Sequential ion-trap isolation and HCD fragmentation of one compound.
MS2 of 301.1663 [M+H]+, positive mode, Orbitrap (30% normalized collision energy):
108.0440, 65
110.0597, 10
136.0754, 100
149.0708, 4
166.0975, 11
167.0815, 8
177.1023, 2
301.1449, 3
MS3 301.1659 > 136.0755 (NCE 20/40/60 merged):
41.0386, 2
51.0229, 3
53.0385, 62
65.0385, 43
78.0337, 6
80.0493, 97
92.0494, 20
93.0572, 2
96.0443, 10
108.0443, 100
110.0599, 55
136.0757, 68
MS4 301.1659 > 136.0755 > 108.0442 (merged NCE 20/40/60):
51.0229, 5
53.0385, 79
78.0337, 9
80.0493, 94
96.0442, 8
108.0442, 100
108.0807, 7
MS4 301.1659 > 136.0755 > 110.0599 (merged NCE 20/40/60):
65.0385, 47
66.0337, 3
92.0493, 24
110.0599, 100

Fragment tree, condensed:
C16H21N4O2+ -(C8H11N3O)-> C8H10NO+ -(C2H4)-> C6H6NO+
C16H21N4O2+ -(C8H11N3O)-> C8H10NO+ -(C2H2)-> C6H8NO+
{"formula": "C16H20N4O2", "smiles": "CCOc1ncccc1CNC(=O)c1n[nH]c2c1CCCC2", "name": "N-[(2-ETHOXYPYRIDIN-3-YL)METHYL]-4,5,6,7-TETRAHYDRO-1H-INDAZOLE-3-CARBOXAMIDE"}
